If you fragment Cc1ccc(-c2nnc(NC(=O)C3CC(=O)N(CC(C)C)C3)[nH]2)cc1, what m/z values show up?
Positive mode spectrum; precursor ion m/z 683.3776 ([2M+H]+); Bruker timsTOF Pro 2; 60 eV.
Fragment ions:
(86.0972,8) | (175.0975,8) | (229.1093,50) | (257.1043,100) | (342.1940,3)
